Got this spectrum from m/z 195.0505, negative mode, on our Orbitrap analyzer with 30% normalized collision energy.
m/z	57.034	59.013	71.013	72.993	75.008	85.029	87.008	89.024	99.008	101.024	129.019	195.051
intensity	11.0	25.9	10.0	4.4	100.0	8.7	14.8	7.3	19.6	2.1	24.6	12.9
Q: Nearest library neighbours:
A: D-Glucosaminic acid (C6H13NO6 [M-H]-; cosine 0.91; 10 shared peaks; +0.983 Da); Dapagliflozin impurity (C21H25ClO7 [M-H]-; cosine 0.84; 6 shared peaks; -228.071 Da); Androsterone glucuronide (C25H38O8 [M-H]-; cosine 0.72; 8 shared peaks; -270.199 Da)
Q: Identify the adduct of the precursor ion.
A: [M-H]-
Q: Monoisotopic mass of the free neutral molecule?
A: 196.0583
Q: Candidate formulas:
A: C7H11ClF2N2 (-0.5 ppm), C6H12O7 (-2.7 ppm), C7H13FO3S (+4.2 ppm); 4 CHNOPSFCl formulas within 5 ppm
Q: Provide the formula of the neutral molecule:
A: C6H12O7
Q: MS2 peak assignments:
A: 129.019 C5H5O4-, 99.008 C4H3O3-, 87.008 C3H3O3-, 75.008 C2H3O3-, 59.013 C2H3O2-
Q: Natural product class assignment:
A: Carbohydrates; Saccharides; Monosaccharides
Q: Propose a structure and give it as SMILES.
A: O=C(O)C(O)C(O)C(O)C(O)CO
Q: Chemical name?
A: gluconic acid
Q: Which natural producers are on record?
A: Escherichia coli, Arabidopsis thaliana, Vicia faba, among others
